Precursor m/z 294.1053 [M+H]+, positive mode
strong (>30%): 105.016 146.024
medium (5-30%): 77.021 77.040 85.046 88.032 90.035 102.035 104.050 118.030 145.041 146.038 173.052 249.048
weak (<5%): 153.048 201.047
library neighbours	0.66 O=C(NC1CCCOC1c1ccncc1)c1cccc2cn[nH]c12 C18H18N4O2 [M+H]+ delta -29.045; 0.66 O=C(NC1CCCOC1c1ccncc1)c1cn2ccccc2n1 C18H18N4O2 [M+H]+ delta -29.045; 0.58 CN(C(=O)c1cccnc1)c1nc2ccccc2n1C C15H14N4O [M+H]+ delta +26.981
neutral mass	293.0976
formula	C14H13F2N3O2
fragments	249.048 C12H7F2N2O2+; 85.046 C5H6F+; 77.021 C3H3F2+
groups	amide, benzene ring
smiles	NC(=O)c1ccc(-c2noc(C3(C(F)F)CCC3)n2)cc1
instrument	Bruker timsTOF Pro 2
collision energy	60 eV
ccs	176.4
